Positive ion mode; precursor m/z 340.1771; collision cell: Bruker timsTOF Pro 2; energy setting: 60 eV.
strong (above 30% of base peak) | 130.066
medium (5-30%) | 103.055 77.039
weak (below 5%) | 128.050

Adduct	[M+H]+
Neutral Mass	339.1695
Formula	C18H21N5O2
Precursor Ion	C18H22N5O2+
Fragments	130.066 C9H8N+, 128.050 C9H6N+, 77.039 C6H5+
Diagnostic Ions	77.039 = phenyl
Groups	amide, tertiary amine, benzene ring, indole, pyrrolidine
Smiles	CC(=O)NC1(c2nc(C)no2)CCN(Cc2cccc3cc[nH]c23)C1
Name	N-{1-[(1H-indol-7-yl)methyl]-3-(3-methyl-1,2,4-oxadiazol-5-yl)pyrrolidin-3-yl}acetamide
